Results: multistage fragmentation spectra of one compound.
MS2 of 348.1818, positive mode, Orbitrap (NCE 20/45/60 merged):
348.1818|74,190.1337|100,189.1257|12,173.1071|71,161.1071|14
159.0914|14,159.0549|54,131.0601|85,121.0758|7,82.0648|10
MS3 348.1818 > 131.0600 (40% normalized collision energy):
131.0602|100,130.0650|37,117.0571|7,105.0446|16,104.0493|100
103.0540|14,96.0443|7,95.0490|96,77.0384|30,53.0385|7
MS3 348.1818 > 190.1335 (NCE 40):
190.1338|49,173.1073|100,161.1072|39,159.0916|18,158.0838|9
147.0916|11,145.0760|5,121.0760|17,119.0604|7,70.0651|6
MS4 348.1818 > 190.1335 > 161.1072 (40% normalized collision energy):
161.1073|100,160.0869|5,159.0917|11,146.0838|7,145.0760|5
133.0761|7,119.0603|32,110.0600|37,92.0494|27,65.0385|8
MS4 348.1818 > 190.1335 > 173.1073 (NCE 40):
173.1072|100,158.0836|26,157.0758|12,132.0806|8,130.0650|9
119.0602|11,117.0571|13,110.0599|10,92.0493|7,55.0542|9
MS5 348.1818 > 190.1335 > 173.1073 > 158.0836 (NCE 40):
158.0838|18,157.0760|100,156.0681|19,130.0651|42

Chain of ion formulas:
C20H22N5O+ -(C12H15N3O)-> C8H7N2+
C20H22N5O+ -(C9H6N2O)-> C11H16N3+ -(CH3N)-> C10H13N2+
C20H22N5O+ -(C9H6N2O)-> C11H16N3+ -(H3N)-> C11H13N2+ -(CH3)-> C10H10N2+
Q: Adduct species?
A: [M+H]+
Q: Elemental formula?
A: C20H21N5O
Q: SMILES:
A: O=C(Cc1[nH]nc2ccccc12)N1Cc2ncccc2N2CCCC2C1
